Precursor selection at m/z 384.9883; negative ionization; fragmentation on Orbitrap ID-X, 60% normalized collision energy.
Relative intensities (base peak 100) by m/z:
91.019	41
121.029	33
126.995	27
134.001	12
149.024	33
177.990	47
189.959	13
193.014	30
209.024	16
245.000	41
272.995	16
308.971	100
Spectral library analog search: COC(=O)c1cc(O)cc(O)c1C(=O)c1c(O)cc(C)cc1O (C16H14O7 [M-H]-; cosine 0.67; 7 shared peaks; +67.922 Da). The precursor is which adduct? [M-H]-. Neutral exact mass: 385.9960. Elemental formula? C16H12Cl2O7. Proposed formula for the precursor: C16H11Cl2O7-. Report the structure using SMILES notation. COc1c(Cl)c(C)c(Cl)c(O)c1C(=O)c1c(O)cc(O)cc1C(=O)O. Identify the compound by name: 2-(3,5-dichloro-2-hydroxy-6-methoxy-4-methylbenzoyl)-3,5-dihydroxybenzoic acid.
